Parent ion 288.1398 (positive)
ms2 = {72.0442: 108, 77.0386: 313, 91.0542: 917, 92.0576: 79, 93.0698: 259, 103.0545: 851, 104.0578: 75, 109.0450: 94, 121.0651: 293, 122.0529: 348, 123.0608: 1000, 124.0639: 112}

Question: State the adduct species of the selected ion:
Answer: [M+H]+
Question: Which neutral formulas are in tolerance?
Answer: C17H18FNO2 (+1.3 ppm), C9H17N7O4 (-5.8 ppm), C9H23ClFN5S (-7.5 ppm); 24 CHNOPSFCl formulas within 10 ppm
Question: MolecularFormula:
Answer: C17H18FNO2
Question: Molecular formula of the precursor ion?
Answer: C17H19FNO2+
Question: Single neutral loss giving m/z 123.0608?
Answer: C9H11NO2
Question: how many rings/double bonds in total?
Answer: 9
Question: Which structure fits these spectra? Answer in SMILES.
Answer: Cc1ccc(OCC(=O)NCCc2ccc(F)cc2)cc1
Question: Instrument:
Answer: Bruker timsTOF Pro 2
Question: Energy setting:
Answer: 40 eV
Question: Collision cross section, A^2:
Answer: 170.9
